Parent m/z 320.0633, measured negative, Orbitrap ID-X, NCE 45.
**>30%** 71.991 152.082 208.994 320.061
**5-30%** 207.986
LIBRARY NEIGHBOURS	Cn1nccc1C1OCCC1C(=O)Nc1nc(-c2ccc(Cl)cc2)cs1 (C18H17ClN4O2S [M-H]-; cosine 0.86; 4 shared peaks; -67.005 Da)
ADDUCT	[M-H]-
NEUTRAL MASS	321.0703
CANDIDATE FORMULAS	C10H19ClF2NO4P (-0.8 ppm), C15H16ClN3OS (+1.0 ppm), C13H9F6N3 (+1.6 ppm), C14H18Cl2FNO2 (+2.2 ppm), C20H13ClFN (-4.6 ppm); 36 CHNOPSFCl formulas within 5 ppm
FORMULA	C15H16ClN3OS
FRAGMENTS	208.994 C9H6ClN2S-
SMILES	s1cc(-c2ccc(Cl)cc2)nc1NC(=O)CN1CCCC1
